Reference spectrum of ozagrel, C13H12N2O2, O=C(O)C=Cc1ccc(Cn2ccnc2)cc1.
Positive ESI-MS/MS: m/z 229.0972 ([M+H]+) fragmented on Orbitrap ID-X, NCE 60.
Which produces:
strong (>30%): 115.054
medium (5-30%): 55.018 68.997 91.054 105.070 161.060
weak (<5%): 79.054 103.054 133.065
